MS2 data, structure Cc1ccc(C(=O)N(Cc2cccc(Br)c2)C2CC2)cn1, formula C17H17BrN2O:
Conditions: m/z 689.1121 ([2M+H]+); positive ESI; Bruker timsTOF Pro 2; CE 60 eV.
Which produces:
Small, below 5%: 159.093,137.074,132.082. Medium, 5-30%: 177.100,176.093,161.073,149.086,122.061,120.046. Large, above 30% of base peak: 345.059.
